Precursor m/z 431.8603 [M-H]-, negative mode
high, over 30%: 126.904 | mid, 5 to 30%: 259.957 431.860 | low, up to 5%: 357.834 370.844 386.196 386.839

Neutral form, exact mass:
432.8672
Molecular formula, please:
C9H9I2NO3
Molecule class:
Carboxylic acids and derivatives
Natural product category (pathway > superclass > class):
Amino acids and Peptides > Small peptides
Output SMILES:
C(c1cc(I)c(O)c(I)c1)C(N)C(=O)O
So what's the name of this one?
3,5-Diiodo-L-tyrosine
Genus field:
Homo
Instrument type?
Orbitrap ID-X
Collision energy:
NCE 20%
